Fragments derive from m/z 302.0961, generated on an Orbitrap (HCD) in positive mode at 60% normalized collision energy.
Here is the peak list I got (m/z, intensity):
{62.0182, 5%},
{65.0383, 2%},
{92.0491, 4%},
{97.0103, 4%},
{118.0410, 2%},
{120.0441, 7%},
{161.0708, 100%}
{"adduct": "[M+H]+", "formula": "C15H15N3O2S", "smiles": "Cn1nc(CNC(=O)Cc2cccs2)cc1-c1ccco1"}
